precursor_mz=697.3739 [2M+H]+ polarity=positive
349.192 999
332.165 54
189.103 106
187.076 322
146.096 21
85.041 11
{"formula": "C22H24N2O2", "precursor_ion": "C44H49N4O4+", "smiles": "c1ccccc1C1CN(C(=O)c2oc3c(C)ccc(C)c3c2C)CC1N", "instrument": "Bruker timsTOF Pro 2", "collision_energy": "40 eV", "ccs": "267.9"}
